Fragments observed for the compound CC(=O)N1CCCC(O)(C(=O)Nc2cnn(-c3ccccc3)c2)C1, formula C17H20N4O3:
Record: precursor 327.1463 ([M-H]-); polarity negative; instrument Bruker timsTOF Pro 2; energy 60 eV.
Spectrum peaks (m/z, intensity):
* 84.0456 -> 29
* 92.0494 -> 10
* 94.0298 -> 15
* 96.0450 -> 21
* 98.0615 -> 87
* 107.0402 -> 13
* 109.0285 -> 24
* 112.0387 -> 19
* 126.0567 -> 9
* 129.0457 -> 17
* 130.0524 -> 100
* 131.0602 -> 80
* 131.0674 -> 24
* 133.0383 -> 9
* 140.0716 -> 18
* 158.0727 -> 44
CCS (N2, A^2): 184.9
